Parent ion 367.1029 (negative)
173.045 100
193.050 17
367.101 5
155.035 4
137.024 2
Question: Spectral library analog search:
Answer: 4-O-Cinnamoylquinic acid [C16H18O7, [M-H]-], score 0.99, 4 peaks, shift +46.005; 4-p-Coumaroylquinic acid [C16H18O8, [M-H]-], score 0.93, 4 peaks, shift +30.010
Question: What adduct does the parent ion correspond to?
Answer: [M-H]-
Question: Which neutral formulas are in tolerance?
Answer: C15H22F2O6S (-0.9 ppm), C17H20O9 (-1.5 ppm), C15H26Cl2N2O2S (+2.6 ppm); 61 CHNOPSFCl formulas within 5 ppm
Question: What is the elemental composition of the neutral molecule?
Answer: C17H20O9
Question: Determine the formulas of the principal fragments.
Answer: 193.050 C10H9O4-, 173.045 C7H9O5-, 155.035 C7H7O4-
Question: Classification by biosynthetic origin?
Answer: Shikimates and Phenylpropanoids; Phenylpropanoids (C6-C3)
Question: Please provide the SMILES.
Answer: COc1cc(C=CC(=O)OC2C(O)CC(O)(C(=O)O)CC2O)ccc1O
Question: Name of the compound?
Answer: 4-Feruloylquinic acid
Question: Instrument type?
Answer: Orbitrap ID-X
Question: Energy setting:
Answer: NCE 20%
